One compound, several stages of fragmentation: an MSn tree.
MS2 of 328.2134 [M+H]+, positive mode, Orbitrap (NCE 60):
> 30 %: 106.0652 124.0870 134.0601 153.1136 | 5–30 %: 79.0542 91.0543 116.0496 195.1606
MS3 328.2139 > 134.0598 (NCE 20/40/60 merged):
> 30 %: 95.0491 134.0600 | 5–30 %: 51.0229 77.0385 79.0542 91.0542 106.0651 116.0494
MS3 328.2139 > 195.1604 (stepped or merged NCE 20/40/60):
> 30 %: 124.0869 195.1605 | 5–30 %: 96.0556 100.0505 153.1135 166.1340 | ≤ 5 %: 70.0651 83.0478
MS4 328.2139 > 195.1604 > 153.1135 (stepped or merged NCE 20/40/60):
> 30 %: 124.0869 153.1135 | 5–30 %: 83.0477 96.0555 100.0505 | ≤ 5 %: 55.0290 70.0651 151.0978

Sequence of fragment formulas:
C18H26N5O+ -(C10H18N4)-> C8H8NO+
C18H26N5O+ -(C8H7NO)-> C10H19N4+ -(C3H6)-> C7H13N4+
Provide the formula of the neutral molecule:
C18H25N5O
Candidate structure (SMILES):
n1cn(C(C)C)c(C2CCCN(C(=O)c3ccccc3NC)C2)n1
